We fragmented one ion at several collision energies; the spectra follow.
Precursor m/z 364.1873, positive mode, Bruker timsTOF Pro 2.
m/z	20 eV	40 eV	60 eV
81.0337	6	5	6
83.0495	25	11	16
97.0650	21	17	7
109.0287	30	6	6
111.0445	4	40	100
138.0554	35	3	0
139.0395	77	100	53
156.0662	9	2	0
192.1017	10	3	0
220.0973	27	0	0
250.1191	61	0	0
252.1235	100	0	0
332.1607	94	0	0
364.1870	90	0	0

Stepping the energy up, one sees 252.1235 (C13H18NO4+) lose its lead to 111.0445 (C6H7O2+).
{"adduct": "[M+H]+", "fragments": "332.1607 C17H22N3O4+, 252.1235 C13H18NO4+, 250.1191 C12H16N3O3+, 220.0973 C12H14NO3+, 192.1017 C11H14NO2+, 139.0395 C7H7O3+, 138.0554 C7H8NO2+, 111.0445 C6H7O2+", "formula": "C18H25N3O5", "smiles": "COCc1ccc(C(=O)NC(c2nc(C(C)C)no2)C2CCOCC2)o1", "name": "5-(methoxymethyl)-N-[(oxan-4-yl)[3-(propan-2-yl)-1,2,4-oxadiazol-5-yl]methyl]furan-2-carboxamide"}
